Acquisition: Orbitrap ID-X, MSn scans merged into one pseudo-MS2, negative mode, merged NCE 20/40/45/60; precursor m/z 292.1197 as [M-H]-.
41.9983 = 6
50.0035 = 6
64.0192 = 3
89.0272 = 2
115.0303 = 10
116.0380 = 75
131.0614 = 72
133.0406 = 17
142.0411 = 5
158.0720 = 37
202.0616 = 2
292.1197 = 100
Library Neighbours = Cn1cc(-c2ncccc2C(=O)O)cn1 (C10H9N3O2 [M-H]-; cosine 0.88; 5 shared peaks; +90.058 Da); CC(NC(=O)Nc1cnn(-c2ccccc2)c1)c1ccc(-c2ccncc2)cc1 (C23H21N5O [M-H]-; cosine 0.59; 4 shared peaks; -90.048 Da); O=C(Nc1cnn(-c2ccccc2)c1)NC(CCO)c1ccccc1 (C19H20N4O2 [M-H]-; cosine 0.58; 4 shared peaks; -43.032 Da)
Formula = C16H15N5O
Fragments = 158.0720 C9H8N3-; 133.0406 C7H5N2O-; 116.0380 C7H4N2-; 115.0303 C7H3N2-; 50.0035 C3N-
Smiles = n1cc(-c2cncc(C(=O)Nc3ccnc(C)c3)c2)cn1C
